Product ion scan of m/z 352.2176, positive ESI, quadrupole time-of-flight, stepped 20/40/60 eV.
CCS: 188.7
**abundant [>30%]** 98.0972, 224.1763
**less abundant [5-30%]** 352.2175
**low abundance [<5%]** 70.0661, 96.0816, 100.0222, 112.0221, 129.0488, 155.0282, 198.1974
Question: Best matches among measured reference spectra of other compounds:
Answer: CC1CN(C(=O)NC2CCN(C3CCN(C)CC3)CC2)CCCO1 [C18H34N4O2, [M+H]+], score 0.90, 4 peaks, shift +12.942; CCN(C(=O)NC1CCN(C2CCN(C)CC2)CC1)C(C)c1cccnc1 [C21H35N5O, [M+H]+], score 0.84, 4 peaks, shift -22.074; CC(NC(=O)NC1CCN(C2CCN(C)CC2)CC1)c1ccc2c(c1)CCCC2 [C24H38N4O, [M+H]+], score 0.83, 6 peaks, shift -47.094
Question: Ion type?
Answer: [M+H]+
Question: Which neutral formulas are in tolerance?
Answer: C15H34N3O2PS (-1.7 ppm), C16H34ClN3OS (-2.2 ppm), C17H29N5OS (+3.0 ppm), C13H29N5O6 (-4.2 ppm), C21H31ClFN (-7.4 ppm); 23 CHNOPSFCl formulas within 10 ppm
Question: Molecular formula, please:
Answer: C17H29N5OS
Question: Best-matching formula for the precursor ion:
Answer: C17H30N5OS+
Question: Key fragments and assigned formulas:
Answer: 224.1763 C12H22N3O+, 100.0222 C4H6NS+, 98.0972 C6H12N+, 70.0661 C4H8N+
Question: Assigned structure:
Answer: CN1CCC(N2CCC(NC(=O)NCCc3nccs3)CC2)CC1
